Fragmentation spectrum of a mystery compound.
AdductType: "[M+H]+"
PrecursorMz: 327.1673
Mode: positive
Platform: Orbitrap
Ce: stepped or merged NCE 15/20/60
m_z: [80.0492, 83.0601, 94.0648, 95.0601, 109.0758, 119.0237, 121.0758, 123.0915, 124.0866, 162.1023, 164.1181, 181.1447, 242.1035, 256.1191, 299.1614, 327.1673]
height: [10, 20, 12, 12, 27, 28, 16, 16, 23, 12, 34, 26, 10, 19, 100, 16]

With [M+H]+ as the ion type, we get M = 327.1673 - 1.0073 = 326.1600.
5 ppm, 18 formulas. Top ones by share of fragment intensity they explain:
C15H26N4S2 +0.4 ppm, 92%
C15H18N8O -1.0 ppm, 100%
C17H21F3N2O -1.8 ppm, 66%
C12H19FN8O2 -4.5 ppm, 97%
With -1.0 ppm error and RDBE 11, C15H18N8O fits the fragments better than the alternatives.
Reading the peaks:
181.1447 C9H17N4+, loss of C6H2N4O
164.1181 C9H14N3+, loss of C6H5N5O
124.0866 C6H10N3+, loss of C9H9N5O
109.0758 C6H9N2+, loss of C9H10N6O
83.0601 C4H7N2+, loss of C11H12N6O
Bond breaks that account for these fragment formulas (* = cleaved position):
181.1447 *NC1CN(C)CC1c1cncn1C
164.1181 *C1CN(C)CC1c1cncn1C
109.0758 *CC(*)c1cncn1C
83.0601 *c1cncn1C
Spectrum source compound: CN1CC(NC(=O)c2ccn3nnnc3c2)C(c2cncn2C)C1, C15H18N8O.
